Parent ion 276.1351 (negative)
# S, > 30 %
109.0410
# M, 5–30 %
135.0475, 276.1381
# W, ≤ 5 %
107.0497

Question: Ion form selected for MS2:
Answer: [M-H]-
Question: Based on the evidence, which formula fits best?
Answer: C14H19N3O3
Question: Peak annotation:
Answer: 135.0475 C8H7O2-; 109.0410 C5H5N2O-
Question: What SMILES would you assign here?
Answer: O=C(CN1CCCCCCC1=O)Nc1ncccc1O
Question: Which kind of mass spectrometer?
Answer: Bruker timsTOF Pro 2
Question: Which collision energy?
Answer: stepped 20/40/60 eV
Question: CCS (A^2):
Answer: 167.9
